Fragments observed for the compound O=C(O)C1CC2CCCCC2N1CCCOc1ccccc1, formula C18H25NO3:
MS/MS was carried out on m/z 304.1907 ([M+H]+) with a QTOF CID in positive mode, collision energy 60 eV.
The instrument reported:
M/Z = 164.1445,138.1280,136.1126,135.0813,124.1125,122.0969,114.0556,110.0967,109.1020,108.0818,107.0500,105.0701,95.0858,94.0659,91.0551,88.0406,81.0705,80.0498,79.0547,77.0392
intensity = 13,18,16,11,7,36,11,5,18,7,89,6,14,15,22,8,45,7,61,100
annotation = C11H18N+,C9H16N+,C9H14N+,C9H11O+,C8H14N+,C8H12N+,C5H8NO2+,C7H12N+,C8H13+,C7H10N+,C7H7O+,C8H9+,C7H11+,C6H8N+,C7H7+,C3H6NO2+,C6H9+,C5H6N+,C6H7+,C6H5+
Collision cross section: 170.3
